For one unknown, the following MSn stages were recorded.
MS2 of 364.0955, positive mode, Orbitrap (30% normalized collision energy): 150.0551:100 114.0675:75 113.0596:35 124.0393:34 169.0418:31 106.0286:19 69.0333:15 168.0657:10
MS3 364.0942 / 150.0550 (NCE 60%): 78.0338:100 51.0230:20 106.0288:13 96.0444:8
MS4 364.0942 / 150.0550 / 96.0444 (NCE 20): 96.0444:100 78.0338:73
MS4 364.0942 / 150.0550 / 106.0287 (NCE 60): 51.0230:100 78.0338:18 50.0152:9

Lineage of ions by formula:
C18H19ClNO5+, minus C10H11ClO3 gives C8H8NO2+, minus C3H2O gives C5H6NO+
C18H19ClNO5+, minus C10H11ClO3 gives C8H8NO2+, minus C2H4O gives C6H4NO+
Ionized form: [M+H]+. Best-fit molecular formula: C18H18ClNO5. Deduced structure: CC(C)(Oc1ccc(Cl)cc1)C(=O)OCCOC(=O)c1cccnc1. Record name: Etofibrate.
